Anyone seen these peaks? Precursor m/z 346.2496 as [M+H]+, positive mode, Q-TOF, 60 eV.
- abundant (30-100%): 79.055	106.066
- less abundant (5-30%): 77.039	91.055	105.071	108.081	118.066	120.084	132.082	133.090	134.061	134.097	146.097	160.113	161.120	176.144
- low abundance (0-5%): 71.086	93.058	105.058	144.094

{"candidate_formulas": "C20H31N3O2 (+2.0 ppm), C19H36ClNO2 (-3.3 ppm), C15H31F4N3O (+5.8 ppm), C18H30F3N3 (+9.1 ppm), C17H32F5N (-9.2 ppm); 15 CHNOPSFCl formulas within 10 ppm", "formula": "C20H31N3O2", "name": "N-(1-{2-methyl-3-[(3-methylbutan-2-yl)amino]benzoyl}piperidin-3-yl)acetamide", "smiles": "CC(=O)NC1CCCN(C(=O)c2cccc(NC(C)C(C)C)c2C)C1"}
